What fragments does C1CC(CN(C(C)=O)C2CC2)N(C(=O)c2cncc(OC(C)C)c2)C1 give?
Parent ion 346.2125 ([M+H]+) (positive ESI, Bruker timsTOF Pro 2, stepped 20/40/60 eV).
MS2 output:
94.0296  34 C5H4NO+ | 122.0244  30 C6H4NO2+ | 126.0924  14 C7H12NO+ | 164.0714  18 C9H10NO2+
165.1396  100 C10H17N2+ | 205.0982  14 C11H13N2O2+ | 247.1453  14 C14H19N2O2+ | 286.1926  10 C17H24N3O+
304.2035  9 C17H26N3O2+ | 346.2131  60 C19H28N3O3+
CCS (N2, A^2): 185.5
